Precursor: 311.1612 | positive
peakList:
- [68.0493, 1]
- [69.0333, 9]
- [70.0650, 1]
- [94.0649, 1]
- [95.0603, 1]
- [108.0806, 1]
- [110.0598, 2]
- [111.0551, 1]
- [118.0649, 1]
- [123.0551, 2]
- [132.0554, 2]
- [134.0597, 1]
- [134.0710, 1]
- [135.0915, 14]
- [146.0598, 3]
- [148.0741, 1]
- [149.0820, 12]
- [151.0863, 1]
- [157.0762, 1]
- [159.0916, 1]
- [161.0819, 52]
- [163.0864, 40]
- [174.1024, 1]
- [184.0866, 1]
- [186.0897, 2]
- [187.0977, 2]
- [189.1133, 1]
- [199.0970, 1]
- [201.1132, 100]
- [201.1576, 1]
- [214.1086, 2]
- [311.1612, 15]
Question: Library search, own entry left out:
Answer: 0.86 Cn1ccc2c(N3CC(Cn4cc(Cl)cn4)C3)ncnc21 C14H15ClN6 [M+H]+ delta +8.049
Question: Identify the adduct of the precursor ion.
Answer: [M+H]+
Question: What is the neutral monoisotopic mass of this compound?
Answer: 310.1542
Question: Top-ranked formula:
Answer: C16H18N6O
Question: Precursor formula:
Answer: C16H19N6O+
Question: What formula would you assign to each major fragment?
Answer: 201.1132 C11H13N4+, 163.0864 C9H11N2O+, 161.0819 C8H9N4+, 149.0820 C7H9N4+, 135.0915 C8H11N2+
Question: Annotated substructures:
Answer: pyrimidine
Question: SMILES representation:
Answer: Cc1ccc(=O)n(CC2CN(c3ncnc4cc(C)[nH]c34)C2)n1
Question: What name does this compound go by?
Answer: 6-methyl-2-[(1-{6-methyl-5H-pyrrolo[3,2-d]pyrimidin-4-yl}azetidin-3-yl)methyl]-2,3-dihydropyridazin-3-one
Question: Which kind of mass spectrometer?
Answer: Orbitrap ID-X
Question: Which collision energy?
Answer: 45% (normalized)
